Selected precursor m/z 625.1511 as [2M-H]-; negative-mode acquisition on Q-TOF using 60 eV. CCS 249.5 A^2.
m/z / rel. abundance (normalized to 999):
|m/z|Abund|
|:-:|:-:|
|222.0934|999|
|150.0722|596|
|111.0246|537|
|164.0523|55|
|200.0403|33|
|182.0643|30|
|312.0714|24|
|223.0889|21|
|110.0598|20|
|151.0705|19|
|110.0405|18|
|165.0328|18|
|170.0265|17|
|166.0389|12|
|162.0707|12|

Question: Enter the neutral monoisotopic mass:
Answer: 313.0784
Question: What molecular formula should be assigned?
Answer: C14H16FNO4S
Question: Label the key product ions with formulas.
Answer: 222.0934 C12H13FNO2-; 150.0722 C9H9FN-; 111.0246 C6H4FO-
Question: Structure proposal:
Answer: CC(Oc1cccc(F)c1)C(=O)NC1(C(=O)O)CCSC1
